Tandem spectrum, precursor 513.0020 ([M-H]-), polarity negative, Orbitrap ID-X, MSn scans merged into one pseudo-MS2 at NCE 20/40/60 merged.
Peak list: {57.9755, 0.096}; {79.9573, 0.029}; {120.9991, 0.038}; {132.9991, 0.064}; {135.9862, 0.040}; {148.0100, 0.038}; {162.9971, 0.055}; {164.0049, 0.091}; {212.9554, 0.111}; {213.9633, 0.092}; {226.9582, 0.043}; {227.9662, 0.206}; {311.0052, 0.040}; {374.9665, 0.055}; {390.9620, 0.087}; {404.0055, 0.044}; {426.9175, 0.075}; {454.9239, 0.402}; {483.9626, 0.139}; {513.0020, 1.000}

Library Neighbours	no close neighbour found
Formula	C18H18N4O6S4
Diagnostic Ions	79.9573 = SO3 radical anion
Class	Organoheterocyclic compounds / Benzothiazoles
Smiles	CCn1c(=NN=c2sc3cc(S(=O)(=O)O)ccc3n2CC)sc2cc(S(=O)(=O)O)ccc21
Name	ABTS
